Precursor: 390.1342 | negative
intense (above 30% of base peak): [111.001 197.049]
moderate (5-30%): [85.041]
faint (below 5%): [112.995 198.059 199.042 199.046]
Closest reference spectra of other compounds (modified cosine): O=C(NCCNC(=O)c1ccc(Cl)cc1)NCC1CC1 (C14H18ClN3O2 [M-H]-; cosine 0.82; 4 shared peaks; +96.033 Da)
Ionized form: [M-H]-
Candidate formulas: C18H22ClN5O3 (+0.9 ppm), C17H30NO3PS2 (+2.6 ppm), C15H21F3N5O2P (+7.6 ppm); 115 CHNOPSFCl formulas within 10 ppm
Which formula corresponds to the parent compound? C18H22ClN5O3
Substructure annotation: amide, urea, benzene ring, pyrazole, aryl chloride
Q: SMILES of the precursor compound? O=C(NCCNC(=O)c1ccc(Cl)cc1)Nc1cnn(CC2CCCO2)c1
Instrument: Bruker timsTOF Pro 2
Collision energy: 40 eV
CCS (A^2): 195.5
